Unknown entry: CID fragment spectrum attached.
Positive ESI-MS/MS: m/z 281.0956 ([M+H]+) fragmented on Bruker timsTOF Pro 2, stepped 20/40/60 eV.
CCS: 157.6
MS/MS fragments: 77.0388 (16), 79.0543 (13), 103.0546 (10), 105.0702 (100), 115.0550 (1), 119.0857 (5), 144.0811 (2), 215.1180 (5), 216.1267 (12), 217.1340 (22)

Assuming [M+H]+, what neutral mass results? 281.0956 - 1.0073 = 280.0883 Da.
The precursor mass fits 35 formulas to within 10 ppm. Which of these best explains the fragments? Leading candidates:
C13H16N2O3S +0.6 ppm, 100%
C10H17FN2O4S -3.5 ppm, 90%
C7H17N6O2PS +4.3 ppm, 94%
Final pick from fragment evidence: C13H16N2O3S, at +0.6 ppm, RDBE 7.
Fragment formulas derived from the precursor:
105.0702 C8H9+, loss of C5H8N2O3S
103.0546 C8H7+, loss of C5H10N2O3S
79.0543 C6H7+, loss of C7H10N2O3S
77.0388 C6H5+, loss of C7H12N2O3S; phenyl
Suggested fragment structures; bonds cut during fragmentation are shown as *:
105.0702 *Cc1cccc(C)c1
103.0546 *Cc1cccc(C)c1
79.0543 *c1cccc(*)c1
77.0388 *c1cccc(*)c1
We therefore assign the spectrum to Cc1cccc(CS(=O)(=O)Cc2nnc(CC)o2)c1, a compound of formula C13H16N2O3S.
